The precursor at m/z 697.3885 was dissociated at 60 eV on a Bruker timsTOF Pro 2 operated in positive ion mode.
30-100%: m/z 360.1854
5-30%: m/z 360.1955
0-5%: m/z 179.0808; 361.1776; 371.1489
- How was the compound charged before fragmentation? [2M+Na]+
- Give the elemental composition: C17H27N3O4
- Deduce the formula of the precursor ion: C34H54N6NaO8+
- Hydrogen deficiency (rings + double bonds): 6
- Proposed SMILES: O=C(NCCN1CCOCC1)N(Cc1ccco1)CC1CCCO1
